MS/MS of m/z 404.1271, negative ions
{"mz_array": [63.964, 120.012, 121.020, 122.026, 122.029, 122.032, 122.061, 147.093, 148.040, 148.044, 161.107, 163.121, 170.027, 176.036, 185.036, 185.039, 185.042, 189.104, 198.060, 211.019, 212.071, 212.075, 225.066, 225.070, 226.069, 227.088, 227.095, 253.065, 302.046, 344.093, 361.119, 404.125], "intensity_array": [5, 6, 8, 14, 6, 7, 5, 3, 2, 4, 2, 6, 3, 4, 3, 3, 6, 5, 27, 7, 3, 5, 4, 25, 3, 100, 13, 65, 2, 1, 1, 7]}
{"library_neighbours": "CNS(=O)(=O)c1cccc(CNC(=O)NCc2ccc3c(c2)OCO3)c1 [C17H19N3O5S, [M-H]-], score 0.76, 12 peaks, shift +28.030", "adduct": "[M-H]-", "neutral_mass": "405.1358", "formula": "C19H23N3O5S", "fragments": "253.065 C11H13N2O3S-; 225.070 C10H13N2O2S-; 211.019 C8H7N2O3S-; 198.060 C9H12NO2S-; 121.020 C3H7NO2S-", "rdbe": "10", "smiles": "CC(C)NS(=O)(=O)c1cccc(CNC(=O)NCc2ccc3c(c2)OCO3)c1", "name": "3-[(1,3-dioxaindan-5-yl)methyl]-1-({3-[(propan-2-yl)sulfamoyl]phenyl}methyl)urea", "instrument": "Bruker timsTOF Pro 2", "collision_energy": "40 eV", "ccs": "189.6"}
